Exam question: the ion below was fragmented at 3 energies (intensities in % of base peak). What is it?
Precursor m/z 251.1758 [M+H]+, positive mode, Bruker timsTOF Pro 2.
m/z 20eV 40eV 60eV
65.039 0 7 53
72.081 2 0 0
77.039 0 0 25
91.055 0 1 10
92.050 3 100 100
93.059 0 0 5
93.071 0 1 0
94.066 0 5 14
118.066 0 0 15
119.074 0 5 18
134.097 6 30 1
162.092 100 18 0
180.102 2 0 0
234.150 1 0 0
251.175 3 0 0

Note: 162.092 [C10H12NO+] is the top peak at low CE, replaced by 92.050 [C6H6N+] once the energy is high.
Question: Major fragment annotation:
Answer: 162.092 C10H12NO+; 134.097 C9H12N+; 119.074 C8H9N+; 118.066 C8H8N+; 94.066 C6H8N+; 92.050 C6H6N+; 77.039 C6H5+
Question: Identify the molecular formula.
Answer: C14H22N2O2
Question: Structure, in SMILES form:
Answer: CCC(CO)NC(=O)c1cccc(NC(C)C)c1
